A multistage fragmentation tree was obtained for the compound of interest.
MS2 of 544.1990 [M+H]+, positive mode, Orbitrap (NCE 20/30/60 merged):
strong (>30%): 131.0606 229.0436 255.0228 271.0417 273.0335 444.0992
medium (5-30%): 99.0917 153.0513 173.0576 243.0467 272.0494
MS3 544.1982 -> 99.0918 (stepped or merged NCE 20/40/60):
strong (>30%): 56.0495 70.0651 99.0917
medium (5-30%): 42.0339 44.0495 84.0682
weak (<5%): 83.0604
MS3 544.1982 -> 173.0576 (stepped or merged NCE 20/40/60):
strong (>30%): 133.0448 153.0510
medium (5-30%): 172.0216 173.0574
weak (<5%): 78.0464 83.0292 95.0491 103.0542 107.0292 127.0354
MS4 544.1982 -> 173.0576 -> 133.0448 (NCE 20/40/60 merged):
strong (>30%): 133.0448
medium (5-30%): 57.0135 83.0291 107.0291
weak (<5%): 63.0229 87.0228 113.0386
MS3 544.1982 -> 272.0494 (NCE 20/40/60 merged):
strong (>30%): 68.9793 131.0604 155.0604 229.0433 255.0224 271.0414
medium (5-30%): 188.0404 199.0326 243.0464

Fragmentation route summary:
C27H29F3N5O2S+ -(C22H18F3N3O2S)-> C5H11N2+
C27H29F3N5O2S+ -(C18H21N5O2S)-> C9H8F3+ -(F2H2)-> C9H6F+
Formula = C27H28F3N5O2S
Smiles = CC(Oc1cc(-n2cnc3ccc(CN4CCN(C)CC4)cc32)sc1C(N)=O)c1ccccc1C(F)(F)F
